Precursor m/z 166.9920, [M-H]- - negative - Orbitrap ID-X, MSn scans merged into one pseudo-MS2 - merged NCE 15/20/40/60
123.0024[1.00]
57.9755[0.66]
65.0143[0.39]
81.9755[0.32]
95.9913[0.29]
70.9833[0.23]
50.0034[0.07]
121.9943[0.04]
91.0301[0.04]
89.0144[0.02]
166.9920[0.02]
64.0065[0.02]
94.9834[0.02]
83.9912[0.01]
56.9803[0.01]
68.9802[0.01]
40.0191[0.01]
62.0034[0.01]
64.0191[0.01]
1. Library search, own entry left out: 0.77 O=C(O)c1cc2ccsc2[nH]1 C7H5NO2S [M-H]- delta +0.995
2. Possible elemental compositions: C6H4N2O2S (-0.4 ppm), C5H6ClFO3 (+1.9 ppm), C4H6FO4P (+3.0 ppm)
3. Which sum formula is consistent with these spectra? C6H4N2O2S
4. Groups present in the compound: carboxylic acid; imidazole; thiazole
5. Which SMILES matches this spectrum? c1sc2cncn2c1C(=O)O
